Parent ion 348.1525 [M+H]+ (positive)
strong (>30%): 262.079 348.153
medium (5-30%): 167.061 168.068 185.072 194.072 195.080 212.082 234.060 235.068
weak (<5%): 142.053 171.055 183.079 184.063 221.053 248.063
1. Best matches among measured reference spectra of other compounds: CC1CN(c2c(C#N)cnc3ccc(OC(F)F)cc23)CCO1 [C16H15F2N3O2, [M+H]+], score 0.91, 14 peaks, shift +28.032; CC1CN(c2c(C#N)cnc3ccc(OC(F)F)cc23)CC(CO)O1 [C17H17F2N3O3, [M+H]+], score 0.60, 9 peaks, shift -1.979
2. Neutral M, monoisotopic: 347.1445
3. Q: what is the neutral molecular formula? C18H19F2N3O2
4. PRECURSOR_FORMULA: C18H20F2N3O2+
5. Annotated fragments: 262.079 C13H10F2N3O+, 248.063 C12H8F2N3O+, 235.068 C12H9F2N2O+, 234.060 C12H8F2N2O+, 212.082 C12H10N3O+
6. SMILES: CC(C)C1CN(c2c(C#N)cnc3ccc(OC(F)F)cc23)CCO1
7. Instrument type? Bruker timsTOF Pro 2
8. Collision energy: 20/40/60 eV combined
9. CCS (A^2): 179.3
